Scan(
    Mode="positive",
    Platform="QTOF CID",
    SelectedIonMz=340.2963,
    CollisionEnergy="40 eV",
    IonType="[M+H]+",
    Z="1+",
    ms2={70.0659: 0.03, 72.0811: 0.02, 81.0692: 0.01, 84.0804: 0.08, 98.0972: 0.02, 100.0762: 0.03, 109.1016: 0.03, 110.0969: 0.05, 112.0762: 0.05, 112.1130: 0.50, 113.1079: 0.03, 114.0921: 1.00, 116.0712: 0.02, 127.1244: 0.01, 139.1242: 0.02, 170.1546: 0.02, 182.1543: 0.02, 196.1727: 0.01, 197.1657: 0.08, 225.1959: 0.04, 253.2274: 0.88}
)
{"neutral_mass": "339.2886", "precursor_ion": "C19H38N3O2+", "fragments": "253.2274 C15H29N2O+; 197.1657 C11H21N2O+; 114.0921 C6H12NO+; 112.1130 C7H14N+; 84.0804 C5H10N+", "neutral_losses": "C4H9NO (morpholine) to 253.2274", "diagnostic_ions": "100.0762 = methylene-morpholinium, 84.0804 = tetrahydropyridinium (piperidine type)", "formula": "C19H37N3O2", "rdbe": "3", "groups": "secondary amine; tertiary amine; piperidine; morpholine", "smiles": "CC(C)C1OCCC1CNC1CCN(CCN2CCOCC2)CC1"}
